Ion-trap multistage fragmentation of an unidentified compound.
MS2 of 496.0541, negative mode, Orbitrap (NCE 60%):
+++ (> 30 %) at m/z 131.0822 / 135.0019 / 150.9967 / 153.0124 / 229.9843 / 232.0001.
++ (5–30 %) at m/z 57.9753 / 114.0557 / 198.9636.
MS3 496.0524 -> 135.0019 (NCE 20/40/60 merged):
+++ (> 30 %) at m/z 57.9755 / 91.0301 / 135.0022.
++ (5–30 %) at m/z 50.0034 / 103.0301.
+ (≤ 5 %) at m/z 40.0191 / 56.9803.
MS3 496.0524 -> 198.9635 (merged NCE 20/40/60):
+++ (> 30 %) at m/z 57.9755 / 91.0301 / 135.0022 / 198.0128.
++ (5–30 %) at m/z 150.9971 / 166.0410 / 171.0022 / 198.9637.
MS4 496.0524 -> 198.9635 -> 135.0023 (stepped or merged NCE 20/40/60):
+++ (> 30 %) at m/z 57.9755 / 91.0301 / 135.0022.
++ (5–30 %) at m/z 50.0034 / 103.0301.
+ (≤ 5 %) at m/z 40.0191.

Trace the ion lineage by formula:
C17H18N7O5S3- -(C11H15N5O5S2)-> C6H3N2S-
C17H18N7O5S3- -(C11H15N5O3S)-> C6H3N2O2S2- -(O2S)-> C6H3N2S-
ADDUCT	[M-H]-
FORMULA	C17H19N7O5S3
CLASS	Organic acids and derivatives > Carboxylic acids and derivatives > Amino acids, peptides, and analogues
SMILES	NC(N)=NCCCC(NC(=O)c1sccc1NS(=O)(=O)c1cccc2nsnc12)C(=O)O
